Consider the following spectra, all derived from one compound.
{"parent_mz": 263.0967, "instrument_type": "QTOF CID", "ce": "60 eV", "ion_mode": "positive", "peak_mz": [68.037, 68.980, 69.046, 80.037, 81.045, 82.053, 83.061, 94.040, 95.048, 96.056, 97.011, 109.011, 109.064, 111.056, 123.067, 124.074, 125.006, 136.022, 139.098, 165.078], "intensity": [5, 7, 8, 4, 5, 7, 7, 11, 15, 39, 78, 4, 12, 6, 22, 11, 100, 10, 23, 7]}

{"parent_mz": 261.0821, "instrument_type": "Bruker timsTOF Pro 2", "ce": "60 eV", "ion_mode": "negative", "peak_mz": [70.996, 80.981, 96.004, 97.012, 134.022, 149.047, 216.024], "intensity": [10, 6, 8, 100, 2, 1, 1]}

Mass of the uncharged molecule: 262.0894 from 263.0967 as [M+H]+; 262.0894 from 261.0821 as [M-H]-.
What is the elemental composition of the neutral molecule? C12H14N4OS
Which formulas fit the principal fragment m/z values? from the [M-H]- precursor, 97.012 C5H5S-, 96.004 C5H4S-, 80.981 C4HS-
Suggested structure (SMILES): Cc1cscc1C(=O)Nc1cncnc1N(C)C
